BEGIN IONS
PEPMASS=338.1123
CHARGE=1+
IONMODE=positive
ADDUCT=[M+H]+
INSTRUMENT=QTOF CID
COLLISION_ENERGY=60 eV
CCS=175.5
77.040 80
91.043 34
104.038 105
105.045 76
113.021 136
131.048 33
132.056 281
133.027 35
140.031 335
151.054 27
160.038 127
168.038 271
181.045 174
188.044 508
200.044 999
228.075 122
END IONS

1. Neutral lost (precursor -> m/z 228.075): C6H6O2
2. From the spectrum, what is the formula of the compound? C16H14F3N3O2
3. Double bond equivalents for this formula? 10
4. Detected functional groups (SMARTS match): alcohol; benzene ring; pyridine; pyrazole; trifluoromethyl
5. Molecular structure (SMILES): OC(COc1ccccc1)Cn1nc(C(F)(F)F)c2cnccc21
